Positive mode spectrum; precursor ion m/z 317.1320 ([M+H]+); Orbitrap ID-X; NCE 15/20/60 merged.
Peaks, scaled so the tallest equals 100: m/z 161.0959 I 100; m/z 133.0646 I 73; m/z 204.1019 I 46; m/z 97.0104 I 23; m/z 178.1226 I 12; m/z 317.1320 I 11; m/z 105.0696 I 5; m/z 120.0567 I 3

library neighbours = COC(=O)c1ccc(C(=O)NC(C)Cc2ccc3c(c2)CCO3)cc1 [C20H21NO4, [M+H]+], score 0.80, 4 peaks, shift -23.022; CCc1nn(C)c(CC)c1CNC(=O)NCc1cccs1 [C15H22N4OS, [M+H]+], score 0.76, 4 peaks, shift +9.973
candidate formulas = C8H22FN6O2PS (+0.2 ppm), C11H19F3N2O5 (+0.4 ppm), C17H20N2O2S (+0.6 ppm), C16H22ClFO3 (+1.8 ppm); 25 CHNOPSFCl formulas within 5 ppm
formula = C17H20N2O2S
fragments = 204.1019 C12H14NO2+; 178.1226 C11H16NO+; 161.0959 C11H13O+; 133.0646 C9H9O+; 97.0104 C5H5S+
smiles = C1Cc2cc(CC(C)NC(=O)NCc3cccs3)ccc2O1
